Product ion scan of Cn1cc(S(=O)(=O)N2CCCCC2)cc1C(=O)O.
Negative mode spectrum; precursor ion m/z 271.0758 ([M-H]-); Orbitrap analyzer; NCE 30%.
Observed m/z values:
mz,intensity,formula
63.9624,4,O2S-
64.9702,3,HO2S-
141.9967,5,C5H4NO2S-
143.0046,6,C5H5NO2S-
144.0124,11,C5H6NO2S-
148.0437,19,C5H10NO2S-
227.0856,100,C10H15N2O2S-
271.0752,7,C11H15N2O4S-
